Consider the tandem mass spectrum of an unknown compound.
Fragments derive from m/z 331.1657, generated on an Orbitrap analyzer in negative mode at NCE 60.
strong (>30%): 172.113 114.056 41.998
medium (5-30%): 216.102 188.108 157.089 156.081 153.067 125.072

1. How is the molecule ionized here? [M-H]-
2. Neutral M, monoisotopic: 332.1736
3. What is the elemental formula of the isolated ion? C18H23N2O4-
4. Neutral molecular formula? C18H24N2O4
5. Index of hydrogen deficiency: 8
6. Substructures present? carboxylic acid, amide, benzene ring
7. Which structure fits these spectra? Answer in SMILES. CC(C)(C)c1ccc(C(=O)NCC(=O)NC(C(=O)O)C2CC2)cc1
